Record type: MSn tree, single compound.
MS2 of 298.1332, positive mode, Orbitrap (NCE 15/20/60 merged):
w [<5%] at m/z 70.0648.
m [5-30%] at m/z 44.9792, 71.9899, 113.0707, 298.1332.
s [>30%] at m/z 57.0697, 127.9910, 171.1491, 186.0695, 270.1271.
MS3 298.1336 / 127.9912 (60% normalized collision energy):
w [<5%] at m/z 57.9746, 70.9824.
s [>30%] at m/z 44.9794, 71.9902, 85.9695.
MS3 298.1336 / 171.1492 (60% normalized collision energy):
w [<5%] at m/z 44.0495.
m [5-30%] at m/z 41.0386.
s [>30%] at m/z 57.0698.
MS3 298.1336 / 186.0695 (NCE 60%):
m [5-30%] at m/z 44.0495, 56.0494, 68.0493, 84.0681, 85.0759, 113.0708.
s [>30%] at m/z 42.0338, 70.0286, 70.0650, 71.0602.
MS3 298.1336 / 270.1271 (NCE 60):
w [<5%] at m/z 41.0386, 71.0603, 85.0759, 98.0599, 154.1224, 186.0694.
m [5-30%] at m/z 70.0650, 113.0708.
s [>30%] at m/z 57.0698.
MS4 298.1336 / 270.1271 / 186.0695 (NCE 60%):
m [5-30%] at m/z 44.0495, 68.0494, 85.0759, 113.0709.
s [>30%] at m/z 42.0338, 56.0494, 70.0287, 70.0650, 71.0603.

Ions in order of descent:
C12H20N5O2S+, minus C9H18N2O gives C3H2N3OS+
C12H20N5O2S+, minus C3HN3OS gives C9H19N2O+
C12H20N5O2S+, minus N2 gives C12H20N3O2S+
ADDUCT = [M+H]+
FORMULA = C12H19N5O2S
SMILES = CC(C)(C)C(=O)N1CCN(C(=O)Nc2cnns2)CC1
